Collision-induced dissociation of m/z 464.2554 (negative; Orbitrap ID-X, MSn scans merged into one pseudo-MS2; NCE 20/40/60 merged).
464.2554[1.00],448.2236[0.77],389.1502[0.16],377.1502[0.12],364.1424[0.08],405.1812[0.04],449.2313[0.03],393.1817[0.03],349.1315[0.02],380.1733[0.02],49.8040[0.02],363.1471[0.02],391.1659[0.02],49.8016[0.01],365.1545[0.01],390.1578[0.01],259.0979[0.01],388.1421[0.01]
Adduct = [M-H]-
Neutral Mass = 465.2641
Candidate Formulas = C22H36ClN7O2 (+1.7 ppm), C22H35F4N3O3 (+2.6 ppm), C28H31N7 (-3.0 ppm), C27H38ClF2NO (+3.6 ppm), C18H34F3N9S (+3.6 ppm); 51 CHNOPSFCl formulas within 5 ppm
Formula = C28H31N7
Fragments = 448.2236 C27H26N7-; 377.1502 C23H17N6-; 364.1424 C22H16N6-
Class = Organoheterocyclic compounds > Benzimidazoles > Phenylbenzimidazoles
Groups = tertiary amine, aniline nitrogen, benzene ring, piperazine, imidazole
Smiles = Cc1cc(N(C)C)ccc1-c1nc2ccc(-c3nc4ccc(N5CCN(C)CC5)cc4[nH]3)cc2[nH]1
Name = Methylproamine
